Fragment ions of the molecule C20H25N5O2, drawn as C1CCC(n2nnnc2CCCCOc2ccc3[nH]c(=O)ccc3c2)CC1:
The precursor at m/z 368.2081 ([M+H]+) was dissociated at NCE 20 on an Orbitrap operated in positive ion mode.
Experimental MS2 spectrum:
m/z, abundance, Ion
125.0821, 0.62, C5H9N4+
162.0549, 0.20, C9H8NO2+
174.0552, 0.15, C10H8NO2+
207.1607, 0.46, C11H19N4+
241.0974, 0.21, 
258.1238, 0.17, 
286.1305, 1.00, C14H16N5O2+
368.2084, 0.67, C20H26N5O2+
